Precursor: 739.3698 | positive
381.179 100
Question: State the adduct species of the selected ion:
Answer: [2M+Na]+
Question: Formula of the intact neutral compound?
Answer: C20H26N2O4
Question: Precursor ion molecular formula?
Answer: C40H52N4NaO8+
Question: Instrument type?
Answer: Bruker timsTOF Pro 2
Question: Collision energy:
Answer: 20 eV
Question: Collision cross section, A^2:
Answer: 284.0
